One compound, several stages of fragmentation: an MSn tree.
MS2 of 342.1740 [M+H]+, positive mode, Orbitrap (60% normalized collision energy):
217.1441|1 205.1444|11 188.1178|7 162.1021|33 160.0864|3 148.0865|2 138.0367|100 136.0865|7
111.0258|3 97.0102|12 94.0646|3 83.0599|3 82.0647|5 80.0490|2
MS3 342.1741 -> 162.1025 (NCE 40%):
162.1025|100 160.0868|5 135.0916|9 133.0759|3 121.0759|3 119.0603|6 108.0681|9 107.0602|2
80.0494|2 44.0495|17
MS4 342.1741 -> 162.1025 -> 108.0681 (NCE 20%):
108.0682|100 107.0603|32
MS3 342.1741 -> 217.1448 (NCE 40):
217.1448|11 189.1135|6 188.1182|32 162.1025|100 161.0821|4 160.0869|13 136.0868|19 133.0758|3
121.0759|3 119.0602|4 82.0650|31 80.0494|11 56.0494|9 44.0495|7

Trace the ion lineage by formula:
C18H24N5S+ -(C9H12N2S)-> C9H12N3+ -(C3H4N)-> C6H8N2+
C18H24N5S+ -(C6H7NS)-> C12H17N4+
Best-fit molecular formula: C18H23N5S
Write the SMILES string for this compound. c1cc(N2CCN(Cc3nc4c(s3)CCC4)CC2)nnc1C1CC1
